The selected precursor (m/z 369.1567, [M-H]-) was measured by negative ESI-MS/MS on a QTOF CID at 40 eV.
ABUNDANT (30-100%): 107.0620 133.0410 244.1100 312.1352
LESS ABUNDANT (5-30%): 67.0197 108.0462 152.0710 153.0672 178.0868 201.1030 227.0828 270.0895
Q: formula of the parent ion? C19H21N4O4-. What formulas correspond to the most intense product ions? 312.1352 C17H18N3O3-, 244.1100 C13H14N3O2-, 201.1030 C12H13N2O-, 133.0410 C7H5N2O-, 107.0620 C6H7N2-. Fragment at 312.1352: C17H18N3O3-. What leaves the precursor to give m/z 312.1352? C2H3NO. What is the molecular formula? C19H22N4O4. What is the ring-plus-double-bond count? 11. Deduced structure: CNC(=O)Nc1cccc(NC(=O)C2CCCCN2C(=O)c2ccco2)c1.
